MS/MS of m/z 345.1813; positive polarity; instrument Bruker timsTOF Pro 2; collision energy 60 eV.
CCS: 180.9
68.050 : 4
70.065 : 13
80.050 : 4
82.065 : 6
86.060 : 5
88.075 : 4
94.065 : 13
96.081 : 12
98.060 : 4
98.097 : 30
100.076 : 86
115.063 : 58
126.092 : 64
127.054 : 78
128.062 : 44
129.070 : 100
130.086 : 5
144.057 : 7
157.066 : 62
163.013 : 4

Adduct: [M+H]+
Neutral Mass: 344.1736
Candidate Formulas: C19H24N2O4 (+1.2 ppm), C17H26F2N2OS (+1.8 ppm), C16H28ClF3O2 (+3.0 ppm), C12H21FN8O3 (+5.7 ppm), C15H20N8O2 (+9.0 ppm); 51 CHNOPSFCl formulas within 10 ppm
Formula: C19H24N2O4
Fragments: 157.066 C11H9O+; 129.070 C10H9+; 128.062 C10H8+; 127.054 C10H7+; 126.092 C7H12NO+; 115.063 C5H9NO2+; 100.076 C5H10NO+; 98.097 C6H12N+
Smiles: O1CCN(CC(O)CNC(=O)COc2ccc3ccccc3c2)CC1
